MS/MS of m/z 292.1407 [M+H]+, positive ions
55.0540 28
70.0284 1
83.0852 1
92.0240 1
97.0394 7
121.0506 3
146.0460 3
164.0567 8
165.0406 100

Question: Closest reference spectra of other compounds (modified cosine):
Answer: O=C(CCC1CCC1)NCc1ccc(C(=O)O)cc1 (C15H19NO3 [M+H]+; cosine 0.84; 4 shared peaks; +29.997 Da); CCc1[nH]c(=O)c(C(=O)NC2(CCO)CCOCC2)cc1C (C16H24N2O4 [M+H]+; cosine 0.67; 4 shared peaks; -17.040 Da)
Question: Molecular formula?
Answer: C13H17N5O3
Question: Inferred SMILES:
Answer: CCC(CC)(CNC(=O)c1nc2ncccn2n1)C(=O)O
Question: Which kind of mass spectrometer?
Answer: Orbitrap ID-X
Question: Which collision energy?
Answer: NCE 60
